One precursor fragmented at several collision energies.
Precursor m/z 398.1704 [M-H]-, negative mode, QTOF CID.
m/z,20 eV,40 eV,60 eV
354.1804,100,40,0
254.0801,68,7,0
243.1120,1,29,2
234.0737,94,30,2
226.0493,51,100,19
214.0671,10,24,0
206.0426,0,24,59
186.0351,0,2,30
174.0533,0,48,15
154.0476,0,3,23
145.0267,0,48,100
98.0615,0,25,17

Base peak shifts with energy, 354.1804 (C18H23F3N3O-) first, then 145.0267 (C7H4F3-) at the top of the ramp.
Peak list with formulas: 354.1804 C18H23F3N3O-, 254.0801 C13H11F3NO-, 243.1120 C12H14F3N2-, 234.0737 C13H10F2NO-, 226.0493 C11H7F3NO-, 174.0533 C8H7F3N-, 154.0476 C8H6F2N-, 145.0267 C7H4F3-. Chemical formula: C19H24F3N3O3. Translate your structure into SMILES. c1cc(C(F)(F)F)cc(CNC(=O)C2(C(=O)O)CCC2)c1N1CCN(C)CC1. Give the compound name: 1-({[2-(4-methylpiperazin-1-yl)-5-(trifluoromethyl)phenyl]methyl}carbamoyl)cyclobutane-1-carboxylic acid.
